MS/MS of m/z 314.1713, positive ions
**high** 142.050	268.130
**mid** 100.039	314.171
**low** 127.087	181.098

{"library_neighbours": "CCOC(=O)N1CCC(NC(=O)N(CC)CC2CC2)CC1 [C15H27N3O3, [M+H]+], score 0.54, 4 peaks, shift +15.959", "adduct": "[M+H]+", "formula": "C14H23N3O5", "groups": "amide, carbamate, piperidine", "smiles": "CCOC(=O)NC1CCCN(C(=O)CCN2CCOC2=O)C1", "instrument": "Bruker timsTOF Pro 2", "collision_energy": "20 eV", "ccs": "164.6"}
